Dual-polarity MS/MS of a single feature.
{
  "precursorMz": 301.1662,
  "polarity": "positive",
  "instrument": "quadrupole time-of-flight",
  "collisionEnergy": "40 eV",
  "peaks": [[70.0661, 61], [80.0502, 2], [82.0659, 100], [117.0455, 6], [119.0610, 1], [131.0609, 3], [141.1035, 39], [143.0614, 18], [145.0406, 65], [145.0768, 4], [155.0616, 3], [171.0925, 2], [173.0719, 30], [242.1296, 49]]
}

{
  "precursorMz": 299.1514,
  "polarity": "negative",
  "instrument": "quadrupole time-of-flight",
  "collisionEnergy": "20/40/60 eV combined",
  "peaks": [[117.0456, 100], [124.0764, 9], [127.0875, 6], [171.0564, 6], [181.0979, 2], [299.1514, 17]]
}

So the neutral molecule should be 300.1589 from 301.1662 as [M+H]+; 300.1587 from 299.1514 as [M-H]-.
Question: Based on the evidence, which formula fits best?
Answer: C16H20N4O2
Question: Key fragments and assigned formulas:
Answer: from the [M+H]+ precursor, 242.1296 C14H16N3O+; 145.0406 C8H5N2O+; 141.1035 C7H13N2O+; 82.0659 C5H8N+; 70.0661 C4H8N+
Question: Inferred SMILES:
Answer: CNC(=O)C1CCCN1CCC(=O)Nc1ccccc1C#N
